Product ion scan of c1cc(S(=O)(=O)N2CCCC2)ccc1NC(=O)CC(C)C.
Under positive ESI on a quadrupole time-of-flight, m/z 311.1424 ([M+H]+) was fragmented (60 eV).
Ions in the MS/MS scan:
mz_values = [65.039, 70.065, 80.050, 92.050, 108.045, 118.065, 132.082, 133.053];
intensity_values = [31, 22, 31, 100, 92, 10, 12, 13];
label = ["C5H5+", "C4H8N+", "C5H6N+", "C6H6N+", "", "C8H8N+", "C9H10N+", "C8H7NO+"]
